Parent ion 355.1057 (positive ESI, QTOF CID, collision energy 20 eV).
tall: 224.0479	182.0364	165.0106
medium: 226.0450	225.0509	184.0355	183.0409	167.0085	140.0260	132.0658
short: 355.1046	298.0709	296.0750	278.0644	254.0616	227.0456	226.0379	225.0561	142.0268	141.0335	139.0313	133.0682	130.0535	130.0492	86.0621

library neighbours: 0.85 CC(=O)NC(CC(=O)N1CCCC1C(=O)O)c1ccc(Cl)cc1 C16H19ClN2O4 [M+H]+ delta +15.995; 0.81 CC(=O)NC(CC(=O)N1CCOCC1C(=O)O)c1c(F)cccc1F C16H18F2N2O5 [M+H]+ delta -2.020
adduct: [M+H]+
formula: C16H19ClN2O5
precursor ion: C16H20ClN2O5+
smiles: CC(=O)NC(CC(=O)N1CCOCC1C(=O)O)c1ccc(Cl)cc1
